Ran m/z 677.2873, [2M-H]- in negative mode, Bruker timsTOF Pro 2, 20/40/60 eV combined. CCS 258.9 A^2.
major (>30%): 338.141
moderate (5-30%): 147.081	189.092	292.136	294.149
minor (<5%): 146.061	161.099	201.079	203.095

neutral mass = 339.1471
formula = C20H21NO4
fragments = 338.141 C20H20NO4-; 189.092 C12H13O2-; 147.081 C10H11O-
smiles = O1CCC(c2cccc(C(=O)N(CC(=O)O)Cc3ccccc3)c2)C1
